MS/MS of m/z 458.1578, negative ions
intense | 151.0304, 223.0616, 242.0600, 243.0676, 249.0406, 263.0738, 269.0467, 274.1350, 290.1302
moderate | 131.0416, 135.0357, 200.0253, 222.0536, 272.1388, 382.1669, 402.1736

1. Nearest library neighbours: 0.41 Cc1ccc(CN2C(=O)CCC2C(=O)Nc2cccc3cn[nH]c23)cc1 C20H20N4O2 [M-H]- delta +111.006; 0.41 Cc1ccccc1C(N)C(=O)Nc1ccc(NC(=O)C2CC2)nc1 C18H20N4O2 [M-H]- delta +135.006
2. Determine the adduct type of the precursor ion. [M+Cl]-
3. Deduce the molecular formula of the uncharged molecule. C20H24F3N5O2
4. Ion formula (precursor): C20H24ClF3N5O2-
5. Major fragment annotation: 402.1736 C20H22F2N5O2-, 382.1669 C20H21FN5O2-
6. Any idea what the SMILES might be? CC1CCCCN1CC(=O)Nc1ccc(F)c(NC(=O)c2cnn(C)c2C(F)F)c1
7. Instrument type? Orbitrap ID-X
8. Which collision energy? NCE 60
